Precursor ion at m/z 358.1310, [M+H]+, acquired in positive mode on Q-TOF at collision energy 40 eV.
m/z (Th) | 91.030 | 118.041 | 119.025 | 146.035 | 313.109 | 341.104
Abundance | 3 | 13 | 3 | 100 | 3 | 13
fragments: 341.104 C20H13N4O2+, 146.035 C7H4N3O+, 118.041 C6H4N3+
neutral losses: H3N (ammonia) to 341.104
formula: C20H15N5O2
smiles: NC(=O)c1cnn2c(C(=O)Nc3ccccc3-c3ccccc3)ccnc12
